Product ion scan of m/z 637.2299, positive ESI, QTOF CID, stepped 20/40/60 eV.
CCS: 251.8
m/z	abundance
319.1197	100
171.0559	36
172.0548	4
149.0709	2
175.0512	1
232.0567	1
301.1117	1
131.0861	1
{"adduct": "[2M+H]+", "neutral_mass": "318.1117", "formula": "C18H14N4O2", "fragments": "319.1197 C18H15N4O2+; 171.0559 C10H7N2O+", "smiles": "O=C1NCc2ccc(NC(=O)c3c[nH]nc3-c3ccccc3)cc21"}
